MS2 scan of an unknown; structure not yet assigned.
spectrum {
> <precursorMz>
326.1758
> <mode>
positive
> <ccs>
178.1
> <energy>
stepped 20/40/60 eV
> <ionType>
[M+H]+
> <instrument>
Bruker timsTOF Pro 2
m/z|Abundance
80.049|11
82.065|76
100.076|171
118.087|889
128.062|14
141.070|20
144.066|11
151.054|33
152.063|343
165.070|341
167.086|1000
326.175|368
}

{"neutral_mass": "325.1678", "precursor_ion": "C20H24NO3+", "fragments": "167.086 C13H11+; 165.070 C13H9+; 118.087 C5H12NO2+", "formula": "C20H23NO3", "rdbe": "10", "groups": "amide; alcohol; benzene ring; pyrrolidine", "smiles": "C(CC(=O)N1CC(O)CC1CO)(c1ccccc1)c1ccccc1"}
